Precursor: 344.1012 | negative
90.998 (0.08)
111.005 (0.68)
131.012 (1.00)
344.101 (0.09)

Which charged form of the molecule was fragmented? [M-H]-
What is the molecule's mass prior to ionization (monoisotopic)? 345.1089
Formula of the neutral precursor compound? C18H14F3N3O
Note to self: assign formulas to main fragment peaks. 131.012 C6H2F3-; 111.005 C6HF2-; 90.998 C6F-
How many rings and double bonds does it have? 12
Structure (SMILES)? c1(-n2nc(C)cc2NC(=O)c2c(F)cc(F)cc2F)ccc(C)cc1
Instrument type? Bruker timsTOF Pro 2
Collision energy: stepped 20/40/60 eV
CCS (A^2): 181.0
